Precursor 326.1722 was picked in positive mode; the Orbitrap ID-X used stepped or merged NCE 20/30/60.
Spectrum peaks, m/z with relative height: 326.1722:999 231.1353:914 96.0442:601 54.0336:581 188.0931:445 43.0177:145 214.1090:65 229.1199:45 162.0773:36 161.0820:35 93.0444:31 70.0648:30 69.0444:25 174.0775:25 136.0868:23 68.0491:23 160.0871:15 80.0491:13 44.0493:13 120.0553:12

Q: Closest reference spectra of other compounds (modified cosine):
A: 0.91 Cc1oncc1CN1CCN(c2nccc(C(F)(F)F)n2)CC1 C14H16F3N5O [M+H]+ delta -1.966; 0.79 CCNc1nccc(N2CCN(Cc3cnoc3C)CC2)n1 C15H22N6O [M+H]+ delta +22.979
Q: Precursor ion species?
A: [M+H]+
Q: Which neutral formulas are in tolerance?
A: C16H19N7O (-0.6 ppm), C13H28NO6P (-1.5 ppm), C13H28FN3OS2 (-2.6 ppm), C11H19F4N7 (+3.4 ppm), C15H32ClNS2 (-4.8 ppm); 17 CHNOPSFCl formulas within 5 ppm
Q: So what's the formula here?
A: C16H19N7O
Q: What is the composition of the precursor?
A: C16H20N7O+
Q: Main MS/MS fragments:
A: 231.1353 C11H15N6+; 96.0442 C5H6NO+; 54.0336 C3H4N+
Q: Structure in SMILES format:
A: Cc1oncc1CN1CCN(c2cc(-n3cccn3)ncn2)CC1
